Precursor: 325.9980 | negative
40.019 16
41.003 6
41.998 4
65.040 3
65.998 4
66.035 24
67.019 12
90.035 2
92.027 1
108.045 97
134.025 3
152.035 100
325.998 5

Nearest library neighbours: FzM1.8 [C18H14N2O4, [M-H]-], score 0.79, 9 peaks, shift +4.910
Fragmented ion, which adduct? [M-H]-
Formulas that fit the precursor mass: C9H10FNO9S (-2.3 ppm), C14H11Cl2NO4 (-3.8 ppm), C13H2F5N3O2 (-4.4 ppm); 42 CHNOPSFCl formulas within 5 ppm
Molecular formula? C14H11Cl2NO4
Q: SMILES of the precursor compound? O=C(O)c1ccc(NCc2cc(Cl)cc(Cl)c2O)cc1O
MS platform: Orbitrap ID-X, MSn scans merged into one pseudo-MS2
Energy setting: stepped or merged NCE 15/20/40/60
